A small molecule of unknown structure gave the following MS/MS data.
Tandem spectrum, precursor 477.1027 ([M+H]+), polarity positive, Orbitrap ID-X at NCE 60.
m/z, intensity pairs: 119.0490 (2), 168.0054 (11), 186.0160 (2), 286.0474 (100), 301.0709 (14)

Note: [M+H]+ assumed; M = 477.1027 - 1.0073 = 476.0954 Da.
5 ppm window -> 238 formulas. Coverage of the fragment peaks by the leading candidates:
C22H20O12 -0.1 ppm, 100%
C18H16F4N4O7 -0.2 ppm, 100%
C20H22F2O9S +0.3 ppm, 100%
Rather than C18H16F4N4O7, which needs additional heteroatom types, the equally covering C22H20O12 is selected (-0.1 ppm, RDBE 13).
Interpreting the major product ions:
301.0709 C16H13O6+, loss of an anhydro-hexuronic acid (C6H8O6)
286.0474 C15H10O6+, loss of C7H11O6
Cleavage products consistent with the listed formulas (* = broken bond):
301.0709 *Oc1cc2oc(-c3ccccc3O)cc(=O)c2c(O)c1OC
286.0474 *Oc1cc2oc(-c3ccccc3O)cc(=O)c2c(O)c1O*
Likely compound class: Phenylpropanoids and polyketides > Flavonoids > Flavonoid glycosides
Assigned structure COc1c(OC2OC(C(=O)O)C(O)C(O)C2O)cc2oc(-c3ccccc3O)cc(=O)c2c1O; molecular formula C22H20O12.
A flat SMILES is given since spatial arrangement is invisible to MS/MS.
